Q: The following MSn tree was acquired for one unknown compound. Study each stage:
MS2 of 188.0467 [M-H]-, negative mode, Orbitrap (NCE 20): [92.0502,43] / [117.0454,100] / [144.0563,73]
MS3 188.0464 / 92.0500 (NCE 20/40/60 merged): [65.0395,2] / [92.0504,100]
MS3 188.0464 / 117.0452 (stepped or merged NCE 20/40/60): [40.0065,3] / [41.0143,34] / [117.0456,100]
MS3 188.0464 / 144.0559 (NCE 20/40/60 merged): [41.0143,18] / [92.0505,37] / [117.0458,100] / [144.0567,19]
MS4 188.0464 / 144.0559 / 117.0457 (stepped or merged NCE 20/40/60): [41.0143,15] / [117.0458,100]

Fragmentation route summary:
C9H6N3O2-, minus CO2 gives C8H6N3-, minus CHN gives C7H5N2-
What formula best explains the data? C9H7N3O2. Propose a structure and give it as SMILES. O=C(O)c1cnn(-c2ccccc2)n1. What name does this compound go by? 2-phenyl-2H-1,2,3-triazole-4-carboxylic acid.
